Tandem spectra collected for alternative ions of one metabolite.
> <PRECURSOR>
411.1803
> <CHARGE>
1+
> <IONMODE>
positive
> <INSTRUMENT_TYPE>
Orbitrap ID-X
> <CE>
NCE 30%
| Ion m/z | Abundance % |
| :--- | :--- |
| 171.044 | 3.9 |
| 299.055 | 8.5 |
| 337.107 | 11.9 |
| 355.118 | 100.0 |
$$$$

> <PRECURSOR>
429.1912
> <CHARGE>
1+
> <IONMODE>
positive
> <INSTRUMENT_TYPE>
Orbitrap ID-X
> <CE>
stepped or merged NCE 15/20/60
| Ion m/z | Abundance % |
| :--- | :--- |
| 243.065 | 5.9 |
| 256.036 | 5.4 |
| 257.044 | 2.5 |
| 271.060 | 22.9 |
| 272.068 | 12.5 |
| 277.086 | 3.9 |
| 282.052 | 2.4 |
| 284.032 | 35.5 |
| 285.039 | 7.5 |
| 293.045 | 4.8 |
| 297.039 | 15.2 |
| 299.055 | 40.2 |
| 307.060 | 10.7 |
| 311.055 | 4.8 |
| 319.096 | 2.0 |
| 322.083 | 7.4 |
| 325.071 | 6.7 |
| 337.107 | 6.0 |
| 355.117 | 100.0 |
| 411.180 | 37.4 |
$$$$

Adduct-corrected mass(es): 428.1836 from 411.1803 as [M+H-H2O]+, 428.1839 from 429.1912 as [M+H]+.
Q: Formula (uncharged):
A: C24H28O7
Q: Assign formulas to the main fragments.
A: from the [M+H-H2O]+ precursor, 355.118 C20H19O6+, 337.107 C20H17O5+, 299.055 C16H11O6+
Q: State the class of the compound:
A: 1-benzopyrans
Q: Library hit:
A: Garcinone d
Q: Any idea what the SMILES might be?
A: COc1c(O)cc2oc3cc(O)c(CC=C(C)C)c(O)c3c(=O)c2c1CCC(C)(C)O
